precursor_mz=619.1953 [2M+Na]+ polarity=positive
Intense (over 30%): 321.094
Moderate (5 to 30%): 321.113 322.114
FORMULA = C13H13F3N4O
FRAGMENTS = 321.094 C13H13F3N4NaO+
RDBE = 8
INSTRUMENT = Bruker timsTOF Pro 2
COLLISION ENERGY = 20 eV
CCS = 228.3
